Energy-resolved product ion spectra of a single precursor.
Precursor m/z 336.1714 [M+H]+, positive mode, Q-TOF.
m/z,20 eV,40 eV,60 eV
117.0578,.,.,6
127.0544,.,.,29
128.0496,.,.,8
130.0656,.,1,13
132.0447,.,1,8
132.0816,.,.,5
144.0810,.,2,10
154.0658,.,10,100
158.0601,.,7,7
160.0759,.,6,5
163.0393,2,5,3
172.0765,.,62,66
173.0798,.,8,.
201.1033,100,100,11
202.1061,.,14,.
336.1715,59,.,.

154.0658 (C11H8N+) becomes the base peak at high energy, while 201.1033 (C12H13N2O+) holds that role at low energy.
Annotated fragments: 201.1033 C12H13N2O+; 172.0765 C11H10NO+; 154.0658 C11H8N+; 130.0656 C9H8N+; 127.0544 C10H7+
Molecular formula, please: C20H21N3O2
Candidate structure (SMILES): Cc1ccccc1NC(=O)CN1CCC2(C1)C(=O)Nc1ccccc12
Name: N-(2-methylphenyl)-2-{2-oxo-1,2-dihydrospiro[indole-3,3'-pyrrolidin]-1'-yl}acetamide
